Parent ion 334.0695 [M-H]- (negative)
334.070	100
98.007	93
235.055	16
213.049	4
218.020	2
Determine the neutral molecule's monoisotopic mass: 335.0762. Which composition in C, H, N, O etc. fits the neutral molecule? C15H17N3O2S2. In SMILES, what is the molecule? Cc1cnc(C(C)(C)NS(=O)(=O)Cc2cccc(C#N)c2)s1. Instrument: Bruker timsTOF Pro 2. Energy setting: 20 eV. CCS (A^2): 175.8.
